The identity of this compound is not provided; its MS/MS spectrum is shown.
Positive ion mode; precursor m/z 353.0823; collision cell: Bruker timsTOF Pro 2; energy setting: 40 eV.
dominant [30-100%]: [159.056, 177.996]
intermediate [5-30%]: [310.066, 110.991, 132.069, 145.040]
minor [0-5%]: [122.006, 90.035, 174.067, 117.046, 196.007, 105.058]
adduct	[M+H]+
formula	C16H12N6O2S
smiles	Cn1nnnc1-c1cccc(NC(=O)c2cc(-c3cccs3)on2)c1
name	N-[3-(1-methyl-1H-1,2,3,4-tetrazol-5-yl)phenyl]-5-(thiophen-2-yl)-1,2-oxazole-3-carboxamide
